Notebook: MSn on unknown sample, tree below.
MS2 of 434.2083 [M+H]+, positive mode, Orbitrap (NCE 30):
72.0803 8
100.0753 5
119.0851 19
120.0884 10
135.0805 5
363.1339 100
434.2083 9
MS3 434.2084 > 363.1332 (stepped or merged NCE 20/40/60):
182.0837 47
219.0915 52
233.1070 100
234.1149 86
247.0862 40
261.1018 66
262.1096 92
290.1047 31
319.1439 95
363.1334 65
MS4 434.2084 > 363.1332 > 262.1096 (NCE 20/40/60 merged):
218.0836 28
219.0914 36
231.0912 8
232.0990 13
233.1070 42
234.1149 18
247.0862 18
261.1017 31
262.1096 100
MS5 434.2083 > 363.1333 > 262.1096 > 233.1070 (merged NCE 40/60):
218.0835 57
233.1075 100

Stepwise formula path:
C25H28N3O4+ -(C4H9N)-> C21H19N2O4+ -(C4H5O3)-> C17H14N2O+ -(CHO)-> C16H13N2+
formula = C25H27N3O4
class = Alkaloids and derivatives > Camptothecins
smiles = CCC1(O)C(=O)OCc2c1cc1n(c2=O)Cc2c-1nc1ccccc1c2CCNC(C)C
name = Belotecan
